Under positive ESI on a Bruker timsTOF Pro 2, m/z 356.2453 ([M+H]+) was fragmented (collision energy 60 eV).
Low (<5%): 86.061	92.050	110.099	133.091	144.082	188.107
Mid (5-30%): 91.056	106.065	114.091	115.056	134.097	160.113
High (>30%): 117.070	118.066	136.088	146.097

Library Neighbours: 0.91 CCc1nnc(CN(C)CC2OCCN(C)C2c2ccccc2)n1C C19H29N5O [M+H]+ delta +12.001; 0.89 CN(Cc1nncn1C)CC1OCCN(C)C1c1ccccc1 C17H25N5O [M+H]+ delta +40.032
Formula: C20H29N5O
Precursor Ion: C20H30N5O+
Fragments: 146.097 C10H12N+; 136.088 C7H10N3+; 118.066 C8H8N+; 117.070 C9H9+; 91.056 C7H7+
Groups: tertiary amine; benzene ring; morpholine
Smiles: C(C1OCCN(C)C1c1ccccc1)N(C)Cc1nnc(C)n1C1CC1
